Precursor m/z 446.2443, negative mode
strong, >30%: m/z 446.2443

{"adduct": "[M-H]-", "formula": "C27H33N3O3", "instrument": "Orbitrap ID-X", "collision_energy": "NCE 20%"}
